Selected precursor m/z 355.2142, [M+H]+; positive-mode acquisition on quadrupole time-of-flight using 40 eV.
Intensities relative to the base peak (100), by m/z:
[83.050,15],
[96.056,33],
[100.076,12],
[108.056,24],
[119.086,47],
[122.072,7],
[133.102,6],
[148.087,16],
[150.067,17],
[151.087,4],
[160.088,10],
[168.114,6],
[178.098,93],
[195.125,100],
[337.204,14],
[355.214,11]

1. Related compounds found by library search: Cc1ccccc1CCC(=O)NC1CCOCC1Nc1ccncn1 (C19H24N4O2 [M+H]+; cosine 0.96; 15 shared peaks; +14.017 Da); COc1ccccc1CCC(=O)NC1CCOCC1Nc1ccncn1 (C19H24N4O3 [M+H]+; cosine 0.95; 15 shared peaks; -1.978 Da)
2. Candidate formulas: C20H26N4O2 (+3.8 ppm), C16H31FO7 (+4.4 ppm), C15H24F2N8 (-6.4 ppm), C14H31FN4O3S (-8.9 ppm); 37 CHNOPSFCl formulas within 10 ppm
3. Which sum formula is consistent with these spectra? C20H26N4O2
4. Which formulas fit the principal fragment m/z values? 195.125 C9H15N4O+; 178.098 C9H12N3O+; 119.086 C9H11+
5. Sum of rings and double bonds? 10
6. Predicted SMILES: C1(NC(=O)CCc2ccc(C)cc2C)CCOCC1Nc1ccncn1
